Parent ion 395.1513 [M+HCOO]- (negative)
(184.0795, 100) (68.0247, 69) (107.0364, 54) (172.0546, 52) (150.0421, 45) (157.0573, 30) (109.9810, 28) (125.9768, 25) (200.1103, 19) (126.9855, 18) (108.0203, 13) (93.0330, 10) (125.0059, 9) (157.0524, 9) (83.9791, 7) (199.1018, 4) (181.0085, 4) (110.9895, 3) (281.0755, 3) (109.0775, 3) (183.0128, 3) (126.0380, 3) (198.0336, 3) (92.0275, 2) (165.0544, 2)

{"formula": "C15H22N6O2S", "fragments": "200.1103 C10H18NOS-, 184.0795 C9H14NOS-, 172.0546 C6H10N3OS-, 150.0421 C5H4N5O-, 68.0247 C2H2N3-", "groups": "amide; thioether", "smiles": "c1(Cn2cncn2)nnc(SC(C(=O)NC2CCCC2)C(C)C)o1", "instrument": "Bruker timsTOF Pro 2", "collision_energy": "60 eV", "ccs": "186.8"}
